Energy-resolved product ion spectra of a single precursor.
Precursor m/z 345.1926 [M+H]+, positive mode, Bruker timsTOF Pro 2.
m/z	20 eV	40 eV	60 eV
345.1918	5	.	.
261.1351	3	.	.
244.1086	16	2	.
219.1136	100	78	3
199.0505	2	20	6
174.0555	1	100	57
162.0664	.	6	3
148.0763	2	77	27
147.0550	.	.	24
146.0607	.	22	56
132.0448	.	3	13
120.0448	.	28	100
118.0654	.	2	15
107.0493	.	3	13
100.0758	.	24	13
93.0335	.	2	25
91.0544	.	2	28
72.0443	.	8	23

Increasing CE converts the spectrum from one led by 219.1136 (C12H15N2O2+) to one led by 120.0448 (C7H6NO+).
Question: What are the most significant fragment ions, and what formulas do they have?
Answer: 244.1086 C13H14N3O2+, 219.1136 C12H15N2O2+, 199.0505 C11H7N2O2+, 174.0555 C10H8NO2+, 148.0763 C9H10NO+, 147.0550 C8H7N2O+, 146.0607 C9H8NO+, 132.0448 C8H6NO+
Question: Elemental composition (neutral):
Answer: C18H24N4O3
Question: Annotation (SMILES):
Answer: CN(C)C(=O)C1CN(Cc2noc(C(C)(C)C)n2)c2ccccc2O1
